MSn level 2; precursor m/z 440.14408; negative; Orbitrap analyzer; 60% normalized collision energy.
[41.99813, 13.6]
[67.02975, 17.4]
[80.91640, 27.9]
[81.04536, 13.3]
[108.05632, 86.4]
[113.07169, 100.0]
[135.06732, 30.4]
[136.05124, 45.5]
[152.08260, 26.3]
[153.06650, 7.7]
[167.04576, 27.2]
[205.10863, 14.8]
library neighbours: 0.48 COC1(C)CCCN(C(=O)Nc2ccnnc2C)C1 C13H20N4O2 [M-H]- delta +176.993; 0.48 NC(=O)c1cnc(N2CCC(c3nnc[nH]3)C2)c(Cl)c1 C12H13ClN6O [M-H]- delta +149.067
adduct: [M+Cl]-
formula: C17H23N7O5
fragments: 136.05124 C6H6N3O-; 113.07169 C5H9N2O-; 108.05632 C5H6N3-
groups: amide; imide; urea; pyrrolidine; imidazole
name: Taltirelin
smiles: CN1C(=O)CC(C(=O)NC(Cc2cnc[nH]2)C(=O)N2CCCC2C(N)=O)NC1=O
